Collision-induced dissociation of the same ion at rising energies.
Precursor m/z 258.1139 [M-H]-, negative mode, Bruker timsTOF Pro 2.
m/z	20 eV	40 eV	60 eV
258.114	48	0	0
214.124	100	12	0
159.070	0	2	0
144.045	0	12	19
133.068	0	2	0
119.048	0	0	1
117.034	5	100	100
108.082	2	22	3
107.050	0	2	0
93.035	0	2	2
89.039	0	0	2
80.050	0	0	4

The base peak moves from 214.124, C14H16NO-, at the lowest energy to 117.034, C8H5O-, at the highest.
Question: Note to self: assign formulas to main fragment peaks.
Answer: 214.124 C14H16NO-, 144.045 C9H6NO-, 117.034 C8H5O-, 108.082 C7H10N-
Question: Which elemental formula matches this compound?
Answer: C15H17NO3
Question: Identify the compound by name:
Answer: (3S)-1-[(1-benzofuran-2-yl)methyl]piperidine-3-carboxylic acid
Question: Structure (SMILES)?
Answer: O=C(O)C1CCCN(Cc2cc3ccccc3o2)C1
